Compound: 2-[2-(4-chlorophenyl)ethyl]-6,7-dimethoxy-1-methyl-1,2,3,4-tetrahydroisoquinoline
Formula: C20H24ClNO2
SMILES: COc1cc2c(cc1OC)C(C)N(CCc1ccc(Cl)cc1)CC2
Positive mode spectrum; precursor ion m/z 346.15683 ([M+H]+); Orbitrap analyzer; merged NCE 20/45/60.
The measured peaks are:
{"Mz": [346.15719, 193.12256, 191.10697, 179.10691, 178.09914, 176.08348, 168.05775, 165.09124, 164.08333, 163.07550, 160.08841, 147.08053, 145.06476, 139.03090, 105.06977, 103.05408], "rel": [100, 26, 11, 22, 16, 7, 35, 5, 8, 7, 12, 2, 4, 100, 2, 34], "assignment": ["C20H25ClNO2+", "C12H17O2+", "C12H15O2+", "C11H15O2+", "", "", "C9H11ClN+", "C10H13O2+", "", "C10H11O2+", "", "C10H11O+", "C10H9O+", "C8H8Cl+", "C8H9+", "C8H7+"]}
